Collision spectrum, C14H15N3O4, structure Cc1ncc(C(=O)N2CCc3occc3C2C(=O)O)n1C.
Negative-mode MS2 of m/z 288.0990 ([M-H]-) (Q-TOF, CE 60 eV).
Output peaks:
76.028 | 9
77.038 | 13
80.037 | 100
81.045 | 24 = C4H5N2-
92.050 | 12 = C6H6N-
93.034 | 17 = C6H5O-
94.031 | 15 = C5H4NO-
95.060 | 61 = C5H7N2-
108.031 | 9
118.028 | 10
131.062 | 15
171.045 | 14
